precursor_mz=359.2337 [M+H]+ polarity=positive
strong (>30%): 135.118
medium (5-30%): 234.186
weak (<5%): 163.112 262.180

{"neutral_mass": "358.2256", "formula": "C21H30N2O3", "smiles": "CC(C)C(NC(=O)C12CC3CC(CC(C3)C1)C2)C(=O)NCc1ccoc1", "instrument": "Bruker timsTOF Pro 2", "collision_energy": "40 eV", "ccs": "191.9"}
